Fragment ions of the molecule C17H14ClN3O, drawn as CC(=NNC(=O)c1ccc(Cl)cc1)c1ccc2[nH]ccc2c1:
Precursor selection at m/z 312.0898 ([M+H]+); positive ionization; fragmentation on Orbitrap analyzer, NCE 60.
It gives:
BEGIN PEAKS
1) ion 157.0760: 168 (C10H9N2+)
2) ion 144.0555: 999
3) ion 142.0652: 30 (C10H8N+)
4) ion 138.9943: 56 (C7H4ClO+)
5) ion 134.0599: 733
6) ion 116.0493: 199 (C8H6N+)
7) ion 115.0540: 21
8) ion 92.0492: 24 (C6H6N+)
9) ion 89.0382: 95 (C7H5+)
END PEAKS
